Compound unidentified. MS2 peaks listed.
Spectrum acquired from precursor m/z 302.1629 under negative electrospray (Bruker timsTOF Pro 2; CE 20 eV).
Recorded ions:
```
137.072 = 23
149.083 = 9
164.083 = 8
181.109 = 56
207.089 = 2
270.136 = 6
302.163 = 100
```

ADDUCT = [M-H]-
FORMULA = C15H21N5O2
GROUPS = amide, methoxy, pyrrolidine
SMILES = COC1CC(c2nc(C)n[nH]2)N(C(=O)c2[nH]c(C)cc2C)C1
